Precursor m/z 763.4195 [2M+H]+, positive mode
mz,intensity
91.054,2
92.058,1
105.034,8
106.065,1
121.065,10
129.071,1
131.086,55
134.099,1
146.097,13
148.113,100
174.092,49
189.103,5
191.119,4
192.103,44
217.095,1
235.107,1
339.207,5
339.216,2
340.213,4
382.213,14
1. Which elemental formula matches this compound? C22H27N3O3
2. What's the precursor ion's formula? C44H55N6O6+
3. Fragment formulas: 382.213 C22H28N3O3+, 192.103 C11H14NO2+, 174.092 C11H12NO+, 148.113 C10H14N+, 131.086 C10H11+
4. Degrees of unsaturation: 11
5. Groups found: amide; urea; benzene ring; pyrrolidine
6. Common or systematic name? N-({3-[(ethylcarbamoyl)methoxy]phenyl}methyl)-3-phenylpyrrolidine-1-carboxamide
7. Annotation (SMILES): c1ccccc1C1CCN(C(=O)NCc2cccc(OCC(=O)NCC)c2)C1
8. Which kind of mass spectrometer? Bruker timsTOF Pro 2
9. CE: 60 eV
10. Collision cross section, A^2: 270.6
